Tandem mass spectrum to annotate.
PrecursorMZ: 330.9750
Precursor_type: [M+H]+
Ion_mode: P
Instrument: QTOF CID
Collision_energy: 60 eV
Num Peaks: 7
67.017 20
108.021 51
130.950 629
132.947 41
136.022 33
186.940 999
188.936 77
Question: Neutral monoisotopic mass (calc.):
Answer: 329.9674
Question: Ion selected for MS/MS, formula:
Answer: C11H12BrN2O3S+
Question: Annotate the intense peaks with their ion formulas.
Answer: 186.940 C6H4BrO2+, 130.950 C4H4Br+, 108.021 C6H4O2+
Question: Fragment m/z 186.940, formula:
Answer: C6H4BrO2+
Question: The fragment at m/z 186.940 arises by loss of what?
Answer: C5H8N2OS
Question: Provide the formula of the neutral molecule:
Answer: C11H11BrN2O3S
Question: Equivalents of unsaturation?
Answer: 7
Question: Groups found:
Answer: amide, methoxy, furan, thiazole, aryl bromide
Question: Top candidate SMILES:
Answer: COCc1csc(NC(=O)c2oc(Br)cc2C)n1
